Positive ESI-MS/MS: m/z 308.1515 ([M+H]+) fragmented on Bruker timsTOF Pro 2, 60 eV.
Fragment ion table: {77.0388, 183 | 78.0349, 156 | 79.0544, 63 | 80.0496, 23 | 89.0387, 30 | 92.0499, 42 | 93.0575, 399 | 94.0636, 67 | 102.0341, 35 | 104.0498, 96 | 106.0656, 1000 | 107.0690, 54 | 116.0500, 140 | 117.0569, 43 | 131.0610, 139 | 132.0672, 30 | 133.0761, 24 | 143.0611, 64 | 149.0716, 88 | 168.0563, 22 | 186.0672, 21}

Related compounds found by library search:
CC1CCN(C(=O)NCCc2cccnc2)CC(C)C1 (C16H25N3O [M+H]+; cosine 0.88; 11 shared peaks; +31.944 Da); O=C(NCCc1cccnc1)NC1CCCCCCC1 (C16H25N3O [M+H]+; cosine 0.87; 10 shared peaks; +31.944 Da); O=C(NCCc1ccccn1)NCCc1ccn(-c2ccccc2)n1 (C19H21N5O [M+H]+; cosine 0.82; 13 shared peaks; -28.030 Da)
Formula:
C17H17N5O
Give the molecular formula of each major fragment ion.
106.0656 C7H8N+, 93.0575 C6H7N+, 77.0388 C6H5+
Peaks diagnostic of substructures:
77.0388 = phenyl
Any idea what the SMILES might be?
O=C(NCCc1cccnc1)Nc1cnn(-c2ccccc2)c1
